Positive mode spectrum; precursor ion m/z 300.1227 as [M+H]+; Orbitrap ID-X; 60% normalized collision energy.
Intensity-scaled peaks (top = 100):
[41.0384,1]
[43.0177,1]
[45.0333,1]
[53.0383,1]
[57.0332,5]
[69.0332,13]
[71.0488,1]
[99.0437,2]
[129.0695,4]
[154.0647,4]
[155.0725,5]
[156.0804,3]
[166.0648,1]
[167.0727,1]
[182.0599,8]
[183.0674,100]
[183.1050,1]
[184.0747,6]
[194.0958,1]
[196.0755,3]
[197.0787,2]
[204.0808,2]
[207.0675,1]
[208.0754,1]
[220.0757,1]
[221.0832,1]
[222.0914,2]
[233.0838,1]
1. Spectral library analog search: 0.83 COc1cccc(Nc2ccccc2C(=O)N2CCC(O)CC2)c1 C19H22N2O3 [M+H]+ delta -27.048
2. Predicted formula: C17H17NO4
3. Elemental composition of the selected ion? C17H18NO4+
4. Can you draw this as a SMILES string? OC1COCC(N2c3ccccc3Oc3ccccc32)C1O
